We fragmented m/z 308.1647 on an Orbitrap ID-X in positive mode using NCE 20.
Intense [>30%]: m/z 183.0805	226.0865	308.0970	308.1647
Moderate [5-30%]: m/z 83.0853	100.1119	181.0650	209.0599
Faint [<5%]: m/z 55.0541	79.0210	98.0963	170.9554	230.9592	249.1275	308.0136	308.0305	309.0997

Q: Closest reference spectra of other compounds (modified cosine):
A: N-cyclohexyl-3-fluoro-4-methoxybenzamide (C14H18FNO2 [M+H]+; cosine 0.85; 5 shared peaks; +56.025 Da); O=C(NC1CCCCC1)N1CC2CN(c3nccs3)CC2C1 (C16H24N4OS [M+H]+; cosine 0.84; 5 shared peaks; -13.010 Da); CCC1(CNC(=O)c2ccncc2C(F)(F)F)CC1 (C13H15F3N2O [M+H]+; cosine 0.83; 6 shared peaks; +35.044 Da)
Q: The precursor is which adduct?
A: [M+H]+
Q: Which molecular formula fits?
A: C20H21NO2
Q: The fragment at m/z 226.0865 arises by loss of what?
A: C6H10
Q: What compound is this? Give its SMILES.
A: O=C(Cc1coc2ccc3ccccc3c12)NC1CCCCC1
